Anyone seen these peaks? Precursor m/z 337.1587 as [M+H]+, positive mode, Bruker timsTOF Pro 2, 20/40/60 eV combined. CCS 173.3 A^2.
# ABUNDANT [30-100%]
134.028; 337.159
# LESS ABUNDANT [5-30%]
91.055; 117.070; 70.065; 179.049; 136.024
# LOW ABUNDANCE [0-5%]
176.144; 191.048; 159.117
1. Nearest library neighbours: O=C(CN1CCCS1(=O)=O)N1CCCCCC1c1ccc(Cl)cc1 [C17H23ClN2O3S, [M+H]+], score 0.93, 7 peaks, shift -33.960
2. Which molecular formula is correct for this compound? C17H24N2O3S
3. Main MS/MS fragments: 191.048 C6H11N2O3S+; 179.049 C5H11N2O3S+; 176.144 C12H18N+; 134.028 C4H8NO2S+; 117.070 C9H9+; 91.055 C7H7+; 70.065 C4H8N+
4. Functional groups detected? amide, sulfonamide, benzene ring, piperidine
5. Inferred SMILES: O=C(CN1CCCS1(=O)=O)N1CCCCC1Cc1ccccc1
